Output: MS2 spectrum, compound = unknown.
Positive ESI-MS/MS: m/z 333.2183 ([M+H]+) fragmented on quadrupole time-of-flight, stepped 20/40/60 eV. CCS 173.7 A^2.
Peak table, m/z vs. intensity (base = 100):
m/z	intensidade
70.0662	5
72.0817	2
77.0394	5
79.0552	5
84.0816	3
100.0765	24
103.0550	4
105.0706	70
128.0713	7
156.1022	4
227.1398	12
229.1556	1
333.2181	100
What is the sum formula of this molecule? C19H28N2O3. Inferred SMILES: Cc1ccccc1COC1CCN(C(=O)C2CN(C)CCO2)CC1.
